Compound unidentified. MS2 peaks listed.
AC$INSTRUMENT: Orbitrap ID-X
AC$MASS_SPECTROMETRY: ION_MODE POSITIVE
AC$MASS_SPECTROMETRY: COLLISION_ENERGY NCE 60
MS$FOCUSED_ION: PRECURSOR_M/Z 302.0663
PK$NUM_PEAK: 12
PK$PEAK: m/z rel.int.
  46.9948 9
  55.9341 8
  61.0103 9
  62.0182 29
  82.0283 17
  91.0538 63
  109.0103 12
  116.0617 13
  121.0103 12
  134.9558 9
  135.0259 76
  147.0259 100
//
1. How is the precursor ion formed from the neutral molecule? [M+H]+
2. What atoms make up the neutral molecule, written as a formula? C16H15NOS2
3. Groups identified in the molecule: lactam; thioether; benzene ring
4. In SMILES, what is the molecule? O=C1NCCC1(Sc1ccccc1)Sc1ccccc1
